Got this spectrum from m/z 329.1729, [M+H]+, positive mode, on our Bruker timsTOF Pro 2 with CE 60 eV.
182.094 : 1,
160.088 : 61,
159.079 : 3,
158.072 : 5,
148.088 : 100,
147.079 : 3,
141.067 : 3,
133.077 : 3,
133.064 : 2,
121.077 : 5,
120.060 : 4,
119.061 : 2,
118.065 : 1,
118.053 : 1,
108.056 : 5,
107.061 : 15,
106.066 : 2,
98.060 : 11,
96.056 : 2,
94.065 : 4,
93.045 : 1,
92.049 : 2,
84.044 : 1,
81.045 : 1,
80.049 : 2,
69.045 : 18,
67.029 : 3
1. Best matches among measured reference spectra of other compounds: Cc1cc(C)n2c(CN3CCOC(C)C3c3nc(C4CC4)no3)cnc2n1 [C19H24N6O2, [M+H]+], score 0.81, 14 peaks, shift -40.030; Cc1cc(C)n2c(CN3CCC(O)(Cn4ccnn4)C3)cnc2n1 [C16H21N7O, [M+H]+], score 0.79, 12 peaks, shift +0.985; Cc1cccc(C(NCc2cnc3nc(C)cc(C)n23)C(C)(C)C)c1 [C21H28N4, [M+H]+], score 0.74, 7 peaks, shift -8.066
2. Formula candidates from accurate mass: C10H26Cl2N8 (-0.4 ppm), C16H20N6O2 (+2.6 ppm), C9H25FN8S2 (+8.7 ppm); 45 CHNOPSFCl formulas within 10 ppm
3. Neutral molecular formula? C16H20N6O2
4. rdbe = 10
5. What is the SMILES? Cc1cc(C)n2c(CN3CCOCC3c3nc(C)no3)cnc2n1
